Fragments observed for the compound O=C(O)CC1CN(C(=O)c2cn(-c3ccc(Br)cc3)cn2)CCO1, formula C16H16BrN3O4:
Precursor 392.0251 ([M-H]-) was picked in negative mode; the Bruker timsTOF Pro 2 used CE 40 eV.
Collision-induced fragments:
78.919 12
194.957 3
220.972 100
261.004 8
264.963 11
348.038 2
CCS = 183.3
